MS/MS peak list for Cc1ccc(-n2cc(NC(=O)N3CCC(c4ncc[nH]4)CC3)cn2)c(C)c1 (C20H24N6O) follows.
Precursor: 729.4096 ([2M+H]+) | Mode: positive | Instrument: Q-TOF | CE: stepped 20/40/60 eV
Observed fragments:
Moderate (5 to 30%): m/z 152.120 216.113 [C12H14N3O+]
Intense (over 30%): m/z 214.097 [C12H12N3O+] 365.209 [C20H25N6O+]
